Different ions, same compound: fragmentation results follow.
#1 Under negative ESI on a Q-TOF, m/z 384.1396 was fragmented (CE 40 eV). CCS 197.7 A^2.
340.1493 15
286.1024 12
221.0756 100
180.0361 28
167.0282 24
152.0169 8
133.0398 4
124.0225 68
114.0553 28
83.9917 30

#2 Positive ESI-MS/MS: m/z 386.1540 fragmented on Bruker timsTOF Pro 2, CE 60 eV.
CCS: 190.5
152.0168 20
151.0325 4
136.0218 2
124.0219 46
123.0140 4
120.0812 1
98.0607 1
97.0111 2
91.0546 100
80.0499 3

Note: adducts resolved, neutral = 385.1469 from 384.1396 as [M-H]-; 385.1467 from 386.1540 as [M+H]+.
Formula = C20H23N3O3S
Fragments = from the [M-H]- precursor, 221.0756 C11H13N2OS-, 180.0361 C8H8N2OS-, 124.0225 C6H6NS-, 114.0553 C5H8NO2-, 83.9917 C3H2NS-
Smiles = O=C(O)C1CCN(C(=O)C2CN(Cc3ccccc3)CC2c2nccs2)C1
